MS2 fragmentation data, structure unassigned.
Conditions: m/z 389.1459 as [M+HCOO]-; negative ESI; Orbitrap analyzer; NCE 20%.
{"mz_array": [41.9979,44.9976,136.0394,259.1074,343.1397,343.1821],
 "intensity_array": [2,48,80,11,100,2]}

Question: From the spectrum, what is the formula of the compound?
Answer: C17H20N4O4
Question: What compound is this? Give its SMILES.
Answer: Cc1noc(C2(NC(=O)Nc3ccc4c(c3)OCO4)CCCCC2)n1
